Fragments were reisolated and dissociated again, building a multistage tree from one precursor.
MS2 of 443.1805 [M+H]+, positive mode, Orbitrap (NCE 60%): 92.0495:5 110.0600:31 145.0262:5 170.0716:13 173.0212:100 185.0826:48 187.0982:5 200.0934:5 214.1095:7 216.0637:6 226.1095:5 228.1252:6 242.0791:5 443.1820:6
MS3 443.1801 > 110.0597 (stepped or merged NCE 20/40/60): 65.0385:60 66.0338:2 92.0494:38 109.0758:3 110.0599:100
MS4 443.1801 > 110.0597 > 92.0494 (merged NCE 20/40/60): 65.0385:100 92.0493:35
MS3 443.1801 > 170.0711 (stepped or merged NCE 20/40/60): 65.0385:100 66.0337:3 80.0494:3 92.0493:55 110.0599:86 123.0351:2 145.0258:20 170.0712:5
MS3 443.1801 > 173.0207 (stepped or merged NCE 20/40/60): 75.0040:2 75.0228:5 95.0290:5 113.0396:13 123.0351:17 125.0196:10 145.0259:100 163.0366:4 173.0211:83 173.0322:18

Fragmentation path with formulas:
C22H22F3N6O+ -(C12H14F3N3O)-> C10H8N3+
1. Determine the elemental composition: C22H21F3N6O
2. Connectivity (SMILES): Cc1cccc(Nc2ccc(N3CCN(C(=O)c4cccc(C(F)(F)F)c4)CC3)nn2)n1
